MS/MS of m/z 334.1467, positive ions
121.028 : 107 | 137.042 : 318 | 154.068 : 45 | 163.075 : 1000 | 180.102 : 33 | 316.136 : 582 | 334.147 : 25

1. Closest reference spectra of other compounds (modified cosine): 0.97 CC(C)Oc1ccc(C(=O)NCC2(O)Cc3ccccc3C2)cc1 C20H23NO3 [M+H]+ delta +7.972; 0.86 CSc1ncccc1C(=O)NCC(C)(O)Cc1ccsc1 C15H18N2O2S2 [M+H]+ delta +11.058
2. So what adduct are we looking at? [M+H]+
3. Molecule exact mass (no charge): 333.1399
4. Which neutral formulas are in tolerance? C8H21F2N7O3S (-0.1 ppm), C18H23NO3S (-1.3 ppm), C12H26Cl2FN3O2 (+2.4 ppm), C13H26F3NOS2 (-4.1 ppm), C18H21ClFN3 (-4.1 ppm); 23 CHNOPSFCl formulas within 5 ppm
5. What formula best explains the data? C18H23NO3S
6. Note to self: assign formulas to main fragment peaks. 316.136 C18H22NO2S+; 163.075 C10H11O2+; 154.068 C8H12NS+; 137.042 C8H9S+; 121.028 C7H5O2+
7. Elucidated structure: CC(C)Oc1ccc(C(=O)NCC(C)(O)Cc2ccsc2)cc1
8. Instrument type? Orbitrap ID-X
9. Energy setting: NCE 20
